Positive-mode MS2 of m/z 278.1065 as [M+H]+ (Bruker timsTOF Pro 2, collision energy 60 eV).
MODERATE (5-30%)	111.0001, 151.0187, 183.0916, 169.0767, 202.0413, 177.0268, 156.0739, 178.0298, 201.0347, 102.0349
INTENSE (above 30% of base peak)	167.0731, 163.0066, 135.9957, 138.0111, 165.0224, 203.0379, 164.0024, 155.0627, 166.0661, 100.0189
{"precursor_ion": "C14H17ClN3O+", "fragments": "167.0731 C12H9N+; 163.0066 C8H4ClN2+; 135.9957 C7H3ClN+", "formula": "C14H16ClN3O", "rdbe": "8", "groups": "amide, aniline nitrogen, nitrile, benzene ring, piperidine, aryl chloride", "smiles": "CC(=O)NC1CCN(c2ccc(Cl)cc2C#N)CC1"}
